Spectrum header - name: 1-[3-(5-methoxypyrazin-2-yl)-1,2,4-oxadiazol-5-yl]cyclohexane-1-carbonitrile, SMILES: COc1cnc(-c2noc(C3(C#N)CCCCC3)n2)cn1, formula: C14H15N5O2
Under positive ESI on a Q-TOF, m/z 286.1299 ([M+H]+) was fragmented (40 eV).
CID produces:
dominant (above 30% of base peak): [81.0708 [C6H9+]]
intermediate (5-30%): [79.0552 [C6H7+] 108.0813 [C7H10N+] 151.0623 [C6H7N4O+] 91.0551 [C7H7+] 109.0403 [C5H5N2O+] 93.0580 [C6H7N+]]
minor (below 5%): [77.0392 [C6H5+]]
